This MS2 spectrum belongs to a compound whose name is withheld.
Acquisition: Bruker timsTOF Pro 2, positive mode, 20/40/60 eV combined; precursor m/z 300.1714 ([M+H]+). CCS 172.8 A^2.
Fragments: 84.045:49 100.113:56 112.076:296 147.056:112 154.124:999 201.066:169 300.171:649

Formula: C17H21N3O2
Groups: amide, benzene ring, pyrimidine
Smiles: CC(C)N(C(=O)CCn1cnc2ccccc2c1=O)C1CC1
